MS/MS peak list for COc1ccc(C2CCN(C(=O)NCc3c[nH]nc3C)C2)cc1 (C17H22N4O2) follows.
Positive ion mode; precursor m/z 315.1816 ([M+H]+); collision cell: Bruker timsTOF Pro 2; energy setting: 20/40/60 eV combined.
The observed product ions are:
m_z <- c(83.061, 95.061, 138.066, 161.097, 176.108, 204.103, 233.129, 315.182)
height <- c(66, 100, 34, 67, 36, 71, 83, 81)
ion <- c("C4H7N2+", "C5H7N2+", "C6H8N3O+", "C11H13O+", "C11H14NO+", "C12H14NO2+", "C13H17N2O2+", "C17H23N4O2+")
CCS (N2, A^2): 167.9
